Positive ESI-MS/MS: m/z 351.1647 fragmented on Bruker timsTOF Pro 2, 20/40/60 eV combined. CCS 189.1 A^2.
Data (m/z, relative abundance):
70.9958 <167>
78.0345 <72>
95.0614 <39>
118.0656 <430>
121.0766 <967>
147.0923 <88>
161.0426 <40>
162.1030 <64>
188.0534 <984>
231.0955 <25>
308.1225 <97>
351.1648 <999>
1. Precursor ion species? [M+H]+
2. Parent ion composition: C20H23N4S+
3. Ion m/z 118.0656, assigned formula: C8H8N+
4. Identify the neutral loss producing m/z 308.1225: C2H5N
5. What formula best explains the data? C20H22N4S
6. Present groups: tertiary amine, aniline nitrogen, benzene ring, pyridine, piperazine, thiazole
7. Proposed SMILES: Cc1ccc(-c2nc(CN3CCN(c4ccccn4)CC3)cs2)cc1
